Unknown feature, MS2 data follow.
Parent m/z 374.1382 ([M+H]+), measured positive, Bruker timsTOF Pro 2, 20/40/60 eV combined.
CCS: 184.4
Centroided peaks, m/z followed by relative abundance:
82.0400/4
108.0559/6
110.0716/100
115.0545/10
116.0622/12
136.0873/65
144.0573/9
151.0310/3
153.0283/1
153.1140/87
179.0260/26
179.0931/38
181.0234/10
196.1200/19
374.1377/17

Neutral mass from [M+H]+: 374.1382 - 1.0073 = 373.1309 Da.
formula_candidates=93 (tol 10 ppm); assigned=C18H20ClN5O2; error=+1.0 ppm; rdbe=11
Annotated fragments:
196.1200 C8H14N5O+, loss of C10H7ClO
179.0931 C8H11N4O+, loss of C10H10ClNO
179.0260 C10H8ClO+, loss of C8H13N5O
153.1140 C7H13N4+, loss of C11H8ClNO2
136.0873 C7H10N3+, loss of C11H11ClN2O2
116.0622 C9H8+, loss of C9H13ClN5O2
115.0545 C9H7+, loss of C9H14ClN5O2
110.0716 C5H8N3+, loss of C13H13ClN2O2
108.0559 C5H6N3+, loss of C13H15ClN2O2
Which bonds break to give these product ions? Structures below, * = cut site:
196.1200 *NC(=O)NC(C)c1nnc2n1CCC2
179.0931 *C(=O)NC(C)c1nnc2n1CCC2
179.0260 *C(C)c1cc2cc(Cl)ccc2o1
153.1140 *NC(C)c1nnc2n1CCC2
Record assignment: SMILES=CC(NC(=O)NC(C)c1nnc2n1CCC2)c1cc2cc(Cl)ccc2o1; formula=C18H20ClN5O2
Note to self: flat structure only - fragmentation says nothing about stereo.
